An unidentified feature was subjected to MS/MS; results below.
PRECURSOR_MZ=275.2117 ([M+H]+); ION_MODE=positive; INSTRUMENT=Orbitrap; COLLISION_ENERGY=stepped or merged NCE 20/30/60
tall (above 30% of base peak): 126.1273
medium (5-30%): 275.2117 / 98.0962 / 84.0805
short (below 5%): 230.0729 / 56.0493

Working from [M+H]+: M = 275.2117 - 1.0073 = 274.2044 Da.
Q: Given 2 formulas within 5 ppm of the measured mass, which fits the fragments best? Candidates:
C17H26N2O -0.3 ppm, 99%
C14H27FN2O2 -4.5 ppm, 99%
Coverage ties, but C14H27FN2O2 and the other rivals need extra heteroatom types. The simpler C17H26N2O is right (-0.3 ppm; RDBE 6).
Subformula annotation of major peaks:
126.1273 C8H16N+, loss of C9H11NO
98.0962 C6H12N+, loss of C11H15NO
84.0805 C5H10N+, loss of C12H17NO; tetrahydropyridinium (piperidine type)
56.0493 C3H6N+, loss of C14H21NO
Explained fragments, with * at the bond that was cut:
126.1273 *C1CCCCN1CCC
56.0493 *N(*)CCC
The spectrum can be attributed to Ropivacaine, C17H26N2O, CCCN1CCCCC1C(=O)Nc1c(C)cccc1C.
So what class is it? Organic acids and derivatives > Carboxylic acids and derivatives > Amino acids, peptides, and analogues
